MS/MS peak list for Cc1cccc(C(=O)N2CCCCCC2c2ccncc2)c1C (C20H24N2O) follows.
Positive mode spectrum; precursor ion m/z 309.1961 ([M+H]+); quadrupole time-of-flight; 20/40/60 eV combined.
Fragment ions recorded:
309.196	100	C20H25N2O+
176.131	8	C11H16N2+
175.123	14	C11H15N2+
133.065	51	C9H9O+
107.060	3	C6H7N2+
105.070	39	C8H9+
103.054	5	C8H7+
80.050	7	C5H6N+
79.054	7	C6H7+
77.039	6	C6H5+
CCS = 179.7
